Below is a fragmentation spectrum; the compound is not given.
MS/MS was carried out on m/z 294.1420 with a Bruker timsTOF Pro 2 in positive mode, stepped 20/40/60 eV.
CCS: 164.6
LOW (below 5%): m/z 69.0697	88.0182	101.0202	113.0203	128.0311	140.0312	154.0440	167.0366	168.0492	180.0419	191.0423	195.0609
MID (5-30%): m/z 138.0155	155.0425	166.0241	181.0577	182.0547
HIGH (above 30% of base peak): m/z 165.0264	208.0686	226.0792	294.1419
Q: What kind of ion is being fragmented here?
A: [M+H]+
Q: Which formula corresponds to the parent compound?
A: C15H17F2N3O
Q: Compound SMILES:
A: OCCN(c1cnc2cc(F)c(F)cc2n1)C1CCCC1
